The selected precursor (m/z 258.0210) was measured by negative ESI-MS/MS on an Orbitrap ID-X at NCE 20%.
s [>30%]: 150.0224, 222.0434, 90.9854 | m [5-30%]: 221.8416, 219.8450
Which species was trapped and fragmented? [M+Cl]-
Identify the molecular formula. C7H13NO5S
Functional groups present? carboxylic acid; sulfonamide; morpholine
Q: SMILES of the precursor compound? O=C(O)CCS(=O)(=O)N1CCOCC1
